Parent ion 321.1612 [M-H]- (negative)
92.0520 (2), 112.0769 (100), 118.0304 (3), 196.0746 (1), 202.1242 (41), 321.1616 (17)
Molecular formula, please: C20H22N2O2
Parent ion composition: C20H21N2O2-
Connectivity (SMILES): O=C(Nc1ccccc1)c1ccc(CNC(=O)C2CCCC2)cc1
MS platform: Bruker timsTOF Pro 2
CE: 40 eV
CCS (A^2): 195.0
